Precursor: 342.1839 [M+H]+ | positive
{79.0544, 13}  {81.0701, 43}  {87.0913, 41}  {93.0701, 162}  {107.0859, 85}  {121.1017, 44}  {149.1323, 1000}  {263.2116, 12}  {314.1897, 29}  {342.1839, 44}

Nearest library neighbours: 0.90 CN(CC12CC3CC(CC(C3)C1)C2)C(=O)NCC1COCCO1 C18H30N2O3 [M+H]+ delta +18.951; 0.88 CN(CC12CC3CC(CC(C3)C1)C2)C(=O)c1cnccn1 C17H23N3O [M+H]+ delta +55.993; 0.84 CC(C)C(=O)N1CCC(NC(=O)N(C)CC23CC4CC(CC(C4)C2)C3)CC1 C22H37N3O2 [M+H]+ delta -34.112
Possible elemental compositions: C10H28N7O2PS (+1.0 ppm), C16H27N3O3S (-2.0 ppm), C9H27N9OS2 (-4.0 ppm); 20 CHNOPSFCl formulas within 5 ppm
Empirical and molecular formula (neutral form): C16H27N3O3S
Annotated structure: CC12CC3CC(C1)CC(C(=O)N1CCN(S(N)(=O)=O)CC1)(C3)C2
Molecule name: 4-(3-methyladamantane-1-carbonyl)piperazine-1-sulfonamide
Instrument: Orbitrap ID-X
Which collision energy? merged NCE 20/30/60
